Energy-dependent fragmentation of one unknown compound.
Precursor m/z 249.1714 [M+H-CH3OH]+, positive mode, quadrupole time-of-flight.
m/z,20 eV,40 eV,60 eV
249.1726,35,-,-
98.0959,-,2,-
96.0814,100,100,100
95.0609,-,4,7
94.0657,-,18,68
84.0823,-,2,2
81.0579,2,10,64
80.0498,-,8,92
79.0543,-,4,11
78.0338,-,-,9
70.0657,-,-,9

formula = C14H24N4O2
name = 2-methoxy-N-methyl-2-(1-methyl-1H-pyrazol-4-yl)-N-(1-methylpiperidin-4-yl)acetamide
smiles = COC(C(=O)N(C)C1CCN(C)CC1)c1cnn(C)c1
